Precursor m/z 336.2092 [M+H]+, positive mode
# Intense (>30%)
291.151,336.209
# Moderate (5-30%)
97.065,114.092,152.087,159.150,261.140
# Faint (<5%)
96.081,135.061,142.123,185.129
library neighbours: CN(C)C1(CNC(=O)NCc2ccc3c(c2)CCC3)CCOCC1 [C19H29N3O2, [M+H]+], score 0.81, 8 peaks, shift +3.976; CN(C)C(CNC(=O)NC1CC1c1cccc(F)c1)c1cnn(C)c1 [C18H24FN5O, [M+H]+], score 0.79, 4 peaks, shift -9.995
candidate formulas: C20H30ClNO (+1.0 ppm), C18H26FN3O2 (+3.0 ppm), C13H24F3N7 (-7.8 ppm), C17H34ClNOS (-9.1 ppm); 21 CHNOPSFCl formulas within 10 ppm
formula: C18H26FN3O2
fragments: 291.151 C16H20FN2O2+; 152.087 C9H11FN+; 114.092 C6H12NO+
neutral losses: C2H7N (dimethylamine or ethylamine) to 291.151
smiles: CN(C)C1(CNC(=O)NC2CC2c2cccc(F)c2)CCOCC1
name: 1-{[4-(dimethylamino)oxan-4-yl]methyl}-3-[2-(3-fluorophenyl)cyclopropyl]urea
instrument: Bruker timsTOF Pro 2
collision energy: 20 eV
ccs: 179.3
